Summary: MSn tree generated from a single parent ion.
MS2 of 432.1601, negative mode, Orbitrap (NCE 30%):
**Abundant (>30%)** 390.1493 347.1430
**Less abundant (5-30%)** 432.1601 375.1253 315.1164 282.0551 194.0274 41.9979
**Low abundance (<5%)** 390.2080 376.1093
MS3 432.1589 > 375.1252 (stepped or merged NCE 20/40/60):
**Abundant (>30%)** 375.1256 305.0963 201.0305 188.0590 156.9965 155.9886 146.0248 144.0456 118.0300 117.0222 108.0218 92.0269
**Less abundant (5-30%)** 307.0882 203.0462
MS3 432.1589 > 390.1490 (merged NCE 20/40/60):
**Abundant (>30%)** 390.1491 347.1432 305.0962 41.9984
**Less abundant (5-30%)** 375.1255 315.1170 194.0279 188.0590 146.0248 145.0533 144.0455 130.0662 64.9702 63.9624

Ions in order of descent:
C21H26N3O5S- -(C2H2O)-> C19H24N3O4S-
Adduct	[M-H]-
Formula	C21H27N3O5S
Smiles	C1CCC=C(CCNS(=O)(=O)c2cc(-c3c(C)noc3NC(C)=O)ccc2OC)C1
Name	N-[4-(3-{[2-(CYCLOHEX-1-EN-1-YL)ETHYL]SULFAMOYL}-4-METHOXYPHENYL)-3-METHYL-1,2-OXAZOL-5-YL]ACETAMIDE
